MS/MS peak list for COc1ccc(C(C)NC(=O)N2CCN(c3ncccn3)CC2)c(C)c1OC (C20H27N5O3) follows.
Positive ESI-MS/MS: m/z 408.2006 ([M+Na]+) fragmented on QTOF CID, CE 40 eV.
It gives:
intense: 201.0857, 179.1067 [C11H15O2+] | moderate: 408.2042 [C20H27N5NaO3+], 244.0940 [C12H15NNaO3+], 217.0482, 163.0810, 151.0849 [C6H12N2NaO+], 134.0613 | faint: 364.1757, 189.0518, 147.0772 [C8H12NaO+], 121.0640 [C8H9O+], 86.0985
